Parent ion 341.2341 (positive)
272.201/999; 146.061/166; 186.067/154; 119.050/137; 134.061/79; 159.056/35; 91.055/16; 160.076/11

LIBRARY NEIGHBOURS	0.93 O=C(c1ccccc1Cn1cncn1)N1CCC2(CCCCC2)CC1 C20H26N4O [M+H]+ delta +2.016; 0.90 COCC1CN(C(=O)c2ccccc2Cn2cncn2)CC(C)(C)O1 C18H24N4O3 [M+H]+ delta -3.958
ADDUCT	[M+H]+
FORMULA	C20H28N4O
FRAGMENTS	272.201 C18H26NO+, 186.067 C10H8N3O+, 146.061 C9H8NO+
GROUPS	amide; benzene ring
SMILES	CCC1(CC)CCCN(C(=O)c2ccccc2Cn2cncn2)CC1
INSTRUMENT	Bruker timsTOF Pro 2
COLLISION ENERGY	40 eV
CCS	188.4
